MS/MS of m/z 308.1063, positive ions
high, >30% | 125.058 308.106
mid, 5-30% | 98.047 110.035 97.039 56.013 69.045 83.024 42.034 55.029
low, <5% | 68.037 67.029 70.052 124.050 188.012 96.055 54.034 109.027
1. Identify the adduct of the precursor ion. [M+H]+
2. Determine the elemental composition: C14H17N3O3S
3. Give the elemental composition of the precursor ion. C14H18N3O3S+
4. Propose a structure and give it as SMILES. COc1ncc(NS(=O)(=O)c2c(C)cc(C)cc2C)cn1
5. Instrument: Orbitrap ID-X, MSn scans merged into one pseudo-MS2
6. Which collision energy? NCE 20/40/45/60 merged
